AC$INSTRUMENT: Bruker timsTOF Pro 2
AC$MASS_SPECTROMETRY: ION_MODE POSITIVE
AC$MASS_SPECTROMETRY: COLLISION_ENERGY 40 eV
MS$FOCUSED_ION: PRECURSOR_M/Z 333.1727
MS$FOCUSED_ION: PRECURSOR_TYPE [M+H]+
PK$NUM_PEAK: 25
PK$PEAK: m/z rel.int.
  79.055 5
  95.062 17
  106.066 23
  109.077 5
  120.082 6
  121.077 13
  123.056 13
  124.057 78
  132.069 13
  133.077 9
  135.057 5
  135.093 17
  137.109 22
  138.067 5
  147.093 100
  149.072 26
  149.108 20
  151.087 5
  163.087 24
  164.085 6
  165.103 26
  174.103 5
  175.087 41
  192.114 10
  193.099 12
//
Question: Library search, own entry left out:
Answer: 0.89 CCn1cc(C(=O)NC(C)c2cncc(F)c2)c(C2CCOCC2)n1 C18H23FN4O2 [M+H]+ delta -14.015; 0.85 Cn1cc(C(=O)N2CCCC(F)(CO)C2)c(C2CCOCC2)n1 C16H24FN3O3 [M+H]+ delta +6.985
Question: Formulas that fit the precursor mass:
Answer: C19H25ClN2O (-0.4 ppm), C17H21FN4O2 (+1.7 ppm), C12H21F5N4O (+5.6 ppm), C10H26F2N6S2 (+7.8 ppm), C19H24O5 (+9.2 ppm); 42 CHNOPSFCl formulas within 10 ppm
Question: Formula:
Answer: C17H21FN4O2
Question: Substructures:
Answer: amide, pyridine, pyrazole, aryl fluoride
Question: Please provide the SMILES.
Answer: CC(NC(=O)c1cn(C)nc1C1CCOCC1)c1cncc(F)c1
Question: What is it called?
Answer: N-[1-(5-fluoropyridin-3-yl)ethyl]-1-methyl-3-(oxan-4-yl)-1H-pyrazole-4-carboxamide
